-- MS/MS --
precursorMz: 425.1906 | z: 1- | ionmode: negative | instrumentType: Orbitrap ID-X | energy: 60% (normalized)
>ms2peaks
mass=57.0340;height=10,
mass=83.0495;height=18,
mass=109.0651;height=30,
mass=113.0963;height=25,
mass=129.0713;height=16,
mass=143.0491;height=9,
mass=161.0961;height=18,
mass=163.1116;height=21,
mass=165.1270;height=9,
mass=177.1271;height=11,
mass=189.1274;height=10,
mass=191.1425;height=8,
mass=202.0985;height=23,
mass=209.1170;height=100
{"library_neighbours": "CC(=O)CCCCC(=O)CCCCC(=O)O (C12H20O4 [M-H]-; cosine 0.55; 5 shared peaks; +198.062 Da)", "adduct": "[M+Cl]-", "candidate_formulas": "C20H32F2O5 (-1.5 ppm), C10H31ClN10O4 (-1.6 ppm), C21H36F2S2 (-3.7 ppm); 30 CHNOPSFCl formulas within 5 ppm", "formula": "C20H32F2O5", "class": "Fatty Acyls / Eicosanoids", "groups": "carboxylic acid; ketone; alcohol", "name": "Prostan-1-oic acid, 16,16-difluoro-11-hydroxy-9,15-dioxo-, (11alpha)-", "smiles": "C(=O)(O)CCCCCCC1C(=O)CC(O)C1CCC(=O)C(F)(F)CCCC"}
